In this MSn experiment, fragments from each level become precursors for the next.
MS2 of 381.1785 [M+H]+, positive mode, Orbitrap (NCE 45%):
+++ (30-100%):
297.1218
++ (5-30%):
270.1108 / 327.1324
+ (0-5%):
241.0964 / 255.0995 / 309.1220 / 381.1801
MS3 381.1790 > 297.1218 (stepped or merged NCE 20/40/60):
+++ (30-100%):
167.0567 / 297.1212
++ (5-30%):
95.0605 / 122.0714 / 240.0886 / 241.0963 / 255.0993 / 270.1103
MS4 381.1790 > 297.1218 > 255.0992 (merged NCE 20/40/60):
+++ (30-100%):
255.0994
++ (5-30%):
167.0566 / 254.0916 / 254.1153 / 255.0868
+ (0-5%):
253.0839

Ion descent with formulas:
C18H21N8O2+ -(C5H8O)-> C13H13N8O+ -(CH2N2)-> C12H11N6O+
Provide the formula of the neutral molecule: C18H20N8O2
Structural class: Imidazopyrimidines / Purines and purine derivatives
Best-matching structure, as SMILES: Cc1cc2ncnn2cc1Nc1ncc2c(n1)n(C1CCOCC1)c(=O)n2C
